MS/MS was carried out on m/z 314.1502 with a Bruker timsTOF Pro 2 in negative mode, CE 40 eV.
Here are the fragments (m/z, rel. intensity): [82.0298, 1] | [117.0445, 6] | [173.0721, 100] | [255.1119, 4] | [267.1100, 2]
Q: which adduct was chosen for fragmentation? [M-H]-
What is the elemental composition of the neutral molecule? C17H21N3O3
Note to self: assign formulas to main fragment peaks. 255.1119 C15H15N2O2-, 173.0721 C10H9N2O-
Which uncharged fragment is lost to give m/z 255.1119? C2H5NO
Double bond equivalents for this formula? 9
Deduced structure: Cc1cnc(-c2cccc(NC(=O)C3(CN)CCCOC3)c2)o1
Identity: 3-(aminomethyl)-N-[3-(5-methyl-1,3-oxazol-2-yl)phenyl]oxane-3-carboxamide
